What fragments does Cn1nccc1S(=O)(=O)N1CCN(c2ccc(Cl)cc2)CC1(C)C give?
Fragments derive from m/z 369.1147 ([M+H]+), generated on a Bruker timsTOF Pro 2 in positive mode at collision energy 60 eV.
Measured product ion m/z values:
# Major (over 30%)
97.0405,145.0073 [C4H5N2O2S+],154.0428 [C6H8N3S+]
# Moderate (5 to 30%)
111.0006 [C4H3N2S+],118.0661 [C8H8N+],119.0735 [C8H9N+],130.0664 [C9H8N+],131.0731 [C9H9N+],132.0816 [C9H10N+],138.0112 [C7H5ClN+],139.0186,140.0269 [C7H7ClN+],144.0815 [C10H10N+],158.0979 [C11H12N+],166.0428 [C7H8N3S+],194.0743 [C9H12N3S+]
